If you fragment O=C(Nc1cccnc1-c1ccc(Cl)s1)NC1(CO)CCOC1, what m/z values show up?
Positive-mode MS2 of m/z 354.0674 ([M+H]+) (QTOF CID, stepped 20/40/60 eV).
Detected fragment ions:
93.044 / 56 = C5H5N2+
118.086 / 65 = C5H12NO2+
131.061 / 92
132.068 / 96
143.061 / 100
149.029 / 26
158.048 / 54
159.014 / 40 = C9H5NS+
174.025 / 75 = C9H6N2S+
175.033 / 170 = C9H7N2S+
176.040 / 108 = C9H8N2S+
193.983 / 30 = C9H5ClNS+
202.020 / 255
211.010 / 396 = C9H8ClN2S+
218.978 / 130 = C10H4ClN2S+
236.989 / 1000 = C10H6ClN2OS+
354.068 / 395 = C15H17ClN3O3S+
